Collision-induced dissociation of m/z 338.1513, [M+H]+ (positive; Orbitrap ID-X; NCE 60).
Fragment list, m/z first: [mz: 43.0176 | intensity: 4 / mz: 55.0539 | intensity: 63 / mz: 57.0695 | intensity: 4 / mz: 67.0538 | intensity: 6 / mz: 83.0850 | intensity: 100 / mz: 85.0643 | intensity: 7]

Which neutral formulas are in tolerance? C18H24ClNO3 (-1.3 ppm), C13H21F2N3O5 (-2.7 ppm), C19H19N3O3 (+4.1 ppm); 26 CHNOPSFCl formulas within 5 ppm
Which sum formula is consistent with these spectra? C18H24ClNO3
Assign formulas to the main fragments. 85.0643 C5H9O+; 83.0850 C6H11+; 67.0538 C5H7+; 55.0539 C4H7+; 43.0176 C2H3O+
Connectivity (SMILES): O=C(Nc1cc(Cl)ccc1OCC1CCCO1)C1CCCCC1
